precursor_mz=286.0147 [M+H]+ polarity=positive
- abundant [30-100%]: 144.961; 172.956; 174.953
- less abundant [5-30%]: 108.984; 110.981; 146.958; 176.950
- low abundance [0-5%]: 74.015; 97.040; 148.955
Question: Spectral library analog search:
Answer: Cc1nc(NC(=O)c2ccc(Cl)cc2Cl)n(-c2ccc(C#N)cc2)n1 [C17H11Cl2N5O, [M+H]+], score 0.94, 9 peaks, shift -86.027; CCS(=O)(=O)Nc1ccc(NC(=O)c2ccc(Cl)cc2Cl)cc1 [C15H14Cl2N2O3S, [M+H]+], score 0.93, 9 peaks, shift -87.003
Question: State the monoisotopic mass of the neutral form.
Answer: 285.0072
Question: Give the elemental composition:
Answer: C11H9Cl2N3O2
Question: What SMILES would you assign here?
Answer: CC(NC(=O)c1c(Cl)cccc1Cl)c1ncon1
Question: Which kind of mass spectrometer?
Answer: Bruker timsTOF Pro 2
Question: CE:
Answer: 20/40/60 eV combined
Question: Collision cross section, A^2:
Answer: 153.7
